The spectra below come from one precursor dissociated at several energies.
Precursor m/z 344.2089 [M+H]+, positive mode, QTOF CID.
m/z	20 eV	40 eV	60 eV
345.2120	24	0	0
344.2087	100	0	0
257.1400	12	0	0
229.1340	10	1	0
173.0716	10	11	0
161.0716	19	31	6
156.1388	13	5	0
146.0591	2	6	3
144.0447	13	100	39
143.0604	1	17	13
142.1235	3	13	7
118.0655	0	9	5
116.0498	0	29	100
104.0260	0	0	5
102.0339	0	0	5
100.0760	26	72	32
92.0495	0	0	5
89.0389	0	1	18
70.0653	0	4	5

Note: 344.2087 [C18H26N5O2+] is the top peak at low CE, replaced by 116.0498 [C8H6N+] once the energy is high.
Main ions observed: 257.1400 C14H17N4O+; 156.1388 C9H18NO+; 142.1235 C8H16NO+; 116.0498 C8H6N+; 100.0760 C5H10NO+; 89.0389 C7H5+. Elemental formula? C18H25N5O2. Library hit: N-[3-methyl-2-(morpholin-4-yl)butyl]-2-(1H-1,2,3-triazol-1-yl)benzamide. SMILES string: N(CC(C(C)C)N1CCOCC1)C(=O)c1ccccc1-n1ccnn1.
